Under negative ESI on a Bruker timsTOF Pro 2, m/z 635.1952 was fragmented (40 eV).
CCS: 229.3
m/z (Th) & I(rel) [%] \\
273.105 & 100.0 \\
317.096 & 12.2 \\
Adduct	[2M-H]-
Formula	C16H15FN2O4
Precursor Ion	C32H29F2N4O8-
